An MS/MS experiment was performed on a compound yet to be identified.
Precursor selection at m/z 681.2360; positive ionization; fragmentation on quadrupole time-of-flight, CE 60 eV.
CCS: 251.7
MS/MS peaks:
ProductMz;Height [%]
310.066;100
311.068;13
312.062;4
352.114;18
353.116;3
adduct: [2M+Na]+
neutral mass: 329.1232
precursor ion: C28H46N6NaO4S4+
formula: C14H23N3O2S2
rdbe: 5
groups: amide, thioether, long alkyl chain
smiles: CC(C)Oc1nnc(SCC(=O)N2CCCCCCC2)s1
